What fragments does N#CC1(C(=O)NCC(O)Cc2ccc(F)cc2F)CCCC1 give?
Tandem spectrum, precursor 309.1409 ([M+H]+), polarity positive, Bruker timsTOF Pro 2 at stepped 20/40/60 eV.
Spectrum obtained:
67.055 11 C5H7+
94.065 11 C6H8N+
101.020 2
122.061 8
127.036 100 C7H5F2+
133.046 18
151.036 9 C9H5F2+
151.088 16
153.052 57 C9H7F2+
177.103 3 C10H13N2O+
291.131 46 C16H17F2N2O+
309.142 4 C16H19F2N2O2+
Ion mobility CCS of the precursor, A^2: 170.5
